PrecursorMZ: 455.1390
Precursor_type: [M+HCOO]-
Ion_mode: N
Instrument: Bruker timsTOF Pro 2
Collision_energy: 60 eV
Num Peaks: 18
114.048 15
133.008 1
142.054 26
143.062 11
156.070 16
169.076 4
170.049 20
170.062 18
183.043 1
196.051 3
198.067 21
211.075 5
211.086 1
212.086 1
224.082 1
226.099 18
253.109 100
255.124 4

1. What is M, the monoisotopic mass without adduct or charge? 410.1413
2. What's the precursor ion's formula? C22H23N4O5S-
3. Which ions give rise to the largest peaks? 253.109 C14H13N4O-; 226.099 C13H12N3O-; 198.067 C11H8N3O-; 143.062 C9H7N2-
4. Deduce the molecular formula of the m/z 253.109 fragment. C14H13N4O-
5. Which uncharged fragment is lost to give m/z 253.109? C8H10O4S
6. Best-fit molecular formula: C21H22N4O3S
7. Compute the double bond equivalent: 13
8. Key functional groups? amide, sulfonamide, benzene ring, piperazine, pyrazole
9. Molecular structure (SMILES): O=C(c1c[nH]nc1-c1ccccc1)N1CCN(S(=O)(=O)Cc2ccccc2)CC1
